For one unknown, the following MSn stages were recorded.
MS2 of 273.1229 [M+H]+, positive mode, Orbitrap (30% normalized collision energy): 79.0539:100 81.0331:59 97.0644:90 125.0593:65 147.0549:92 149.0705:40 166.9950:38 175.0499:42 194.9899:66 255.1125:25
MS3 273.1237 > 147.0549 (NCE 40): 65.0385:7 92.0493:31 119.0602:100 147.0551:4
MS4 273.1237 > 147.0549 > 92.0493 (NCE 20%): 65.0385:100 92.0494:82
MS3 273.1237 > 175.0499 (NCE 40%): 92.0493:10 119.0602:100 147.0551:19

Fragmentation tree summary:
C15H17N2O3+ -(C7H10O2)-> C8H7N2O+ -(C2HNO)-> C6H6N+
C15H17N2O3+ -(C6H10O)-> C9H7N2O2+
Question: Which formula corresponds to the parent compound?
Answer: C15H16N2O3
Question: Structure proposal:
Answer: O=C1CN(C(=O)C2CC3CCC2O3)c2ccccc2N1
